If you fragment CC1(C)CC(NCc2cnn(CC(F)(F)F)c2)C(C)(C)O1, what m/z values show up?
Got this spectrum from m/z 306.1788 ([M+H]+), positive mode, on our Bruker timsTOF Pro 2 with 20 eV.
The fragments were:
163.048   999 (C6H6F3N2+)
232.105   27 (C10H13F3N3+)
250.117   795 (C10H15F3N3O+)
306.179   60 (C14H23F3N3O+)
CCS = 170.1
